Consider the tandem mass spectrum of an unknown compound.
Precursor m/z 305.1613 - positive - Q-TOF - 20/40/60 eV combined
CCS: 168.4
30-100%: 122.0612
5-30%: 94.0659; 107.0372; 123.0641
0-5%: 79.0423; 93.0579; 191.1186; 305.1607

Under [M+H]+, neutral M equals 305.1613 - 1.0073 = 304.1540 Da.
20 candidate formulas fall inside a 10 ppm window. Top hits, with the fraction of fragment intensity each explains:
C15H20N4O3 +1.6 ppm, 100%
C12H21FN4O4 -2.2 ppm, 100%
C13H22F2N4S +2.3 ppm, 97%
C13H25N2O4P -3.8 ppm, 97%
C9H21N8O2P +5.0 ppm, 100%
Tie-break: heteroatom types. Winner C15H20N4O3 (+1.6 ppm, RDBE 8); runner-up C12H21FN4O4 needs more element kinds.
Fragment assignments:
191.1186 C11H15N2O+, loss of C4H6N2O2
122.0612 C7H8NO+, loss of C8H13N3O2
94.0659 C6H8N+, loss of C9H13N3O3
79.0423 C5H5N+, loss of C10H16N3O3
Fragment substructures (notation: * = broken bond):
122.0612 *C(=O)c1cc[nH]c1CC
94.0659 *c1cc[nH]c1CC
79.0423 *Cc1[nH]ccc1*
Structure: CCc1[nH]ccc1C(=O)NC1COCC1Oc1cnn(C)c1 (C15H20N4O3).
